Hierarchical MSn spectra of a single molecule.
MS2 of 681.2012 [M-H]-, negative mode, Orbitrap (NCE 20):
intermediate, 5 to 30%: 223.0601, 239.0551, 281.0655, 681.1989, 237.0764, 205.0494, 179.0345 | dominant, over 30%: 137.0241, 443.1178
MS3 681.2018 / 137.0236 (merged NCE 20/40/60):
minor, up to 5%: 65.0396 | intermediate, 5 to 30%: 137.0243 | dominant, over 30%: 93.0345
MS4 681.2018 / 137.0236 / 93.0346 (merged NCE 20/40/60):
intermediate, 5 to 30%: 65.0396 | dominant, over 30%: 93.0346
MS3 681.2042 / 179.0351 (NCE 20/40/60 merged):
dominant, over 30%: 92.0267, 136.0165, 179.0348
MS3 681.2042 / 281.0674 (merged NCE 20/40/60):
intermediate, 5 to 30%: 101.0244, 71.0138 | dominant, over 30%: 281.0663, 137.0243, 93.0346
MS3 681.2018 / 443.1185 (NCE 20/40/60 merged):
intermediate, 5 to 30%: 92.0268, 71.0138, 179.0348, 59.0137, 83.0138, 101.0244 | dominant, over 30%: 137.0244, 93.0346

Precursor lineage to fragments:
C31H37O17-, minus C24H32O14 gives C7H5O3-, minus CO2 gives C6H5O-
C31H37O17-, minus C22H30O13 gives C9H7O4-
C31H37O17-, minus C18H24O10 gives C13H13O7-
C31H37O17-, minus C12H14O5 gives C19H23O12-
FORMULA: C31H38O17
SMILES: C1(OC2(CO)OC(CO)C(O)C2OC(=O)C=Cc2cc(OC)c(OC)c(OC)c2)OC(COC(=O)c2ccc(O)cc2)C(O)C(O)C1O
NAME: Tenuifoliside A
